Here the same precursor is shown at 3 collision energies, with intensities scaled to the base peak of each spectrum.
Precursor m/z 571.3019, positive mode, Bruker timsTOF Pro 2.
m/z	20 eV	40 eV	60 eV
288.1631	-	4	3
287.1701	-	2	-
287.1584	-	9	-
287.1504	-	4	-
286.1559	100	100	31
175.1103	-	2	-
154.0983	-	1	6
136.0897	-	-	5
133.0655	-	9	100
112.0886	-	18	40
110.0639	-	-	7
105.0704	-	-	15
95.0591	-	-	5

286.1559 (C16H20N3O2+) dominates at low energy and 133.0655 (C9H9O+) at high energy.
Q: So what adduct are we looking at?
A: [2M+H]+
Q: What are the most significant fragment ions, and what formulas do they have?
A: 286.1559 C16H20N3O2+, 133.0655 C9H9O+, 112.0886 C5H10N3+, 105.0704 C8H9+
Q: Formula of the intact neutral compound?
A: C16H19N3O2
Q: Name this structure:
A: 2-(3,4-dihydro-2H-1-benzopyran-4-yl)-N-(3,5-dimethyl-1H-pyrazol-4-yl)acetamide
Q: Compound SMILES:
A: Cc1n[nH]c(C)c1NC(=O)CC1CCOc2ccccc21
